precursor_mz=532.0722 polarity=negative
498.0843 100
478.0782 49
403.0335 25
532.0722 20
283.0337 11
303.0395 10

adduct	[M-H]-
neutral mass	533.0808
formula	C23H15F8N3OS
rdbe	14
instrument	Orbitrap ID-X
collision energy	15% (normalized)
